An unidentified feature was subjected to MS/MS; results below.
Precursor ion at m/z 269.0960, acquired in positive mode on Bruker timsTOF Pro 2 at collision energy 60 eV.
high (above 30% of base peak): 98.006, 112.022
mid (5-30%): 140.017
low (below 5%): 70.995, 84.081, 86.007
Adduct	[M+H]+
Formula	C12H16N2O3S
Smiles	O=C(O)C1CCCN(C(=O)CCc2nccs2)C1
Name	1-[3-(1,3-thiazol-2-yl)propanoyl]piperidine-3-carboxylic acid
